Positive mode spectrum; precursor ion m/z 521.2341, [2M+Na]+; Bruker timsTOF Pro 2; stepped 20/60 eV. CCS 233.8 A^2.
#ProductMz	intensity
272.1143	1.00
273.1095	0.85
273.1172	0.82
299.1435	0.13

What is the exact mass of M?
249.1226
Molecular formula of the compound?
C11H15N5O2
Calculate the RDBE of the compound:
7
